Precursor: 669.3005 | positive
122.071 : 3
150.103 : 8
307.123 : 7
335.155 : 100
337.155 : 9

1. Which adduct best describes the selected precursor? [2M+H]+
2. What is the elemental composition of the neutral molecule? C16H22N4O2S
3. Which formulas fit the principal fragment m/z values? 150.103 C8H12N3+
4. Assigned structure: CCc1cccc(S(=O)(=O)NCc2nnc(C3CCC3)n2C)c1
5. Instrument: Bruker timsTOF Pro 2
6. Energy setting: stepped 20/40/60 eV
7. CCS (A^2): 257.8
